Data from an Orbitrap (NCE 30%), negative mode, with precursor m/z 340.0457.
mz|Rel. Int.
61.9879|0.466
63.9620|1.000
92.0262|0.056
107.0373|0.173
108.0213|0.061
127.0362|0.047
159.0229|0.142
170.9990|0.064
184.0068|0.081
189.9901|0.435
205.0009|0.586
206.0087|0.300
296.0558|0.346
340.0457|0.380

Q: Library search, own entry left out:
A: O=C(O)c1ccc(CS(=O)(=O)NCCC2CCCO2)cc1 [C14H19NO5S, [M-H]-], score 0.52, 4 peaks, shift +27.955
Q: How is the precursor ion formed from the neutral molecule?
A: [M-H]-
Q: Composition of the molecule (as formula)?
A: C15H13F2NO4S
Q: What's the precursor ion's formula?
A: C15H12F2NO4S-
Q: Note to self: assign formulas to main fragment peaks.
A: 296.0558 C14H12F2NO2S-, 206.0087 C7H6F2NO2S-, 205.0009 C7H5F2NO2S-, 189.9901 C7H4F2O2S-, 63.9620 O2S-
Q: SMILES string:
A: C(NS(=O)(=O)c1ccc(C(F)F)cc1)c1cccc(C(=O)O)c1
